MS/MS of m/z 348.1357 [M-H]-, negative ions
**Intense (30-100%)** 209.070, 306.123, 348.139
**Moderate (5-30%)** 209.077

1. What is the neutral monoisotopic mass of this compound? 349.1426
2. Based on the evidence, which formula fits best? C20H19N3O3
3. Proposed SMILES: CC(=O)N1CCCC1C(=O)Nc1ccc(-c2nc3ccccc3o2)cc1
4. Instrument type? Bruker timsTOF Pro 2
5. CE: stepped 20/40/60 eV
6. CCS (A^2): 214.9
